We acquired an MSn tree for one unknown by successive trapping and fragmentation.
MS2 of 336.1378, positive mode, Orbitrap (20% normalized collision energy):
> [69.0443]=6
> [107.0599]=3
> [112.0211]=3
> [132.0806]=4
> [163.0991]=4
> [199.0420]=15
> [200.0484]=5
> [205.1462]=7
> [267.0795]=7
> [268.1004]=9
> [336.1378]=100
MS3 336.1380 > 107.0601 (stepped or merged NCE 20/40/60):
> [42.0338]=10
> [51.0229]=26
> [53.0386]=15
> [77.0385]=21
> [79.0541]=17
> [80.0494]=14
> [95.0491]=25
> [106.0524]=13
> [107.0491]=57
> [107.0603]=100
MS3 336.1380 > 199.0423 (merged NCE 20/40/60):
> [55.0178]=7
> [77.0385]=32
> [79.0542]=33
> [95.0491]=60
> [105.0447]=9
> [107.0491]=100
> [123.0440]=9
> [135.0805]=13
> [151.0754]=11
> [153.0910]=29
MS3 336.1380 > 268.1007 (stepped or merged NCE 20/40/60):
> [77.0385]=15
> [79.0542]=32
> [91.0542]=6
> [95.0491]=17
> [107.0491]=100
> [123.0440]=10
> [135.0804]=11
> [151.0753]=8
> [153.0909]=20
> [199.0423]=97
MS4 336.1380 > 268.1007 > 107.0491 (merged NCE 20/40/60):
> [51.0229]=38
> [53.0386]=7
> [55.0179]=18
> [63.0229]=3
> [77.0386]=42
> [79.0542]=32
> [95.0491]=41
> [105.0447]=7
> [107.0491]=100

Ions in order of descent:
C16H22N3O3S+ -(C10H15NO3S)-> C6H7N2+
C16H22N3O3S+ -(C7H11N3)-> C9H11O3S+
C16H22N3O3S+ -(C3H4N2)-> C13H18NO3S+ -(C6H11NO2S)-> C7H7O+
Adduct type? [M+H]+
Which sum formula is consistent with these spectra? C16H21N3O3S
2D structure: CCOc1ccc(S(=O)(=O)N2CCCC2c2ncc[nH]2)c(C)c1
